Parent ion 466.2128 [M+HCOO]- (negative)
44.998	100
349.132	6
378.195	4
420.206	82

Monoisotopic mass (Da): 421.2148
What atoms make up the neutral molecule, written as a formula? C20H31N5O3S
Chemical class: Organic nitrogen compounds > Organonitrogen compounds > N-arylamides
Assigned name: N-BUTYL-1-[4-ACETAMIDO-5-(PYRROLIDINE-1-CARBONYL)-1,3-THIAZOL-2-YL]PIPERIDINE-4-CARBOXAMIDE
What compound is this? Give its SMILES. CCCCNC(=O)C1CCN(c2nc(NC(C)=O)c(C(=O)N3CCCC3)s2)CC1
Instrument: Orbitrap ID-X
Collision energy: NCE 20
